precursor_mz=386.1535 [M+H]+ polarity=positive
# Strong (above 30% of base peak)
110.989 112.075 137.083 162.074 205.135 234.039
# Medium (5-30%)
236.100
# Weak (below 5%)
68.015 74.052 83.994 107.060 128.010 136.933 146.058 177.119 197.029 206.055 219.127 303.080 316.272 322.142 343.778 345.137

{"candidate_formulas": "C20H23N3O3S (+0.5 ppm), C16H27F3NO2PS (+2.6 ppm), C17H21F6NO2 (-3.7 ppm), C25H20FNO2 (-4.1 ppm); 102 CHNOPSFCl formulas within 10 ppm", "formula": "C20H23N3O3S", "fragments": "137.083 C8H11NO+, 112.075 C6H10NO+, 110.989 C5H3OS+", "smiles": "CC(NC(=O)c1cccs1)C(=O)N1CCC(C(=O)Nc2ccccc2)CC1", "name": "N-phenyl-1-{2-[(thiophen-2-yl)formamido]propanoyl}piperidine-4-carboxamide", "instrument": "Bruker timsTOF Pro 2", "collision_energy": "20/40/60 eV combined", "ccs": "271.9"}
